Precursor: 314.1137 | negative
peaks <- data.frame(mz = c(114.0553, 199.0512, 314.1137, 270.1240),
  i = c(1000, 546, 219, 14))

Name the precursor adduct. [M-H]-. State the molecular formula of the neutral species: C16H17N3O4. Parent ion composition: C16H16N3O4-. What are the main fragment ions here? 199.0512 C11H7N2O2-; 114.0553 C5H8NO2-. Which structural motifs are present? carboxylic acid, amide, benzene ring, pyrrolidine. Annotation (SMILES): C(=O)(O)C1CCCN1C(=O)Cc1nn(C)c(=O)c2ccccc12. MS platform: Bruker timsTOF Pro 2. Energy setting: 20 eV. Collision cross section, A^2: 176.8.
